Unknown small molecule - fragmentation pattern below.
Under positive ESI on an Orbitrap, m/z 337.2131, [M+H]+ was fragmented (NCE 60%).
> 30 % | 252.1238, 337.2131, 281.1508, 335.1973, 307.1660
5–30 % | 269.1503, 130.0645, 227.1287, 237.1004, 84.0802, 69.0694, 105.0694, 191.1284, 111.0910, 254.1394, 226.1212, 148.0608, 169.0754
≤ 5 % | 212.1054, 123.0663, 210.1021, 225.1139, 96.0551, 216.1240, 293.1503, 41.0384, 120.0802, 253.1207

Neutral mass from [M+H]+: 337.2131 - 1.0073 = 336.2058 Da.
Formula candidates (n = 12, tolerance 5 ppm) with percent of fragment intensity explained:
C15H29FN2O5 -0.7 ppm, 82%
C11H28N8O2S +0.7 ppm, 70%
C11H25F5N6 -0.8 ppm, 61%
C19H24N6 -1.3 ppm, 95%
C16H33FN2S2 -3.3 ppm, 83%
Under C19H24N6, m/z 216.1240 reads as C11H14N5+; under C16H33FN2S2 it has no valid formula.
The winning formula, C19H24N6, shows a -1.3 ppm deviation and RDBE 11.
The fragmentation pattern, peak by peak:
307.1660 C17H19N6+, loss of C2H6
281.1508 C15H17N6+, loss of C4H8
269.1503 C14H17N6+, loss of C5H8
254.1394 C14H16N5+, loss of C5H9N
252.1238 C14H14N5+, loss of piperidine (C5H11N)
237.1004 C13H11N5+, loss of C6H14N
105.0694 C8H9+, loss of C11H16N6
84.0802 C5H10N+, loss of C14H15N5; tetrahydropyridinium (piperidine type)
69.0694 C5H9+, loss of C14H16N6
Q: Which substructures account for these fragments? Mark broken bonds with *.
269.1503 *N(*)c1nc(Nc2ccc(C)cc2C)c2cnn(C)c2n1
254.1394 *c1nc(Nc2ccc(C)cc2C)c2cnn(C)c2n1
252.1238 *c1nc(Nc2ccc(C)cc2C)c2cnn(C)c2n1
105.0694 *c1ccc(C)cc1C
Structure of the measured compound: N-(2,4-dimethylphenyl)-1-methyl-6-(piperidin-1-yl)-1H-pyrazolo[3,4-d]pyrimidin-4-amine, C19H24N6, Cc1ccc(Nc2nc(N3CCCCC3)nc3c2cnn3C)c(C)c1.
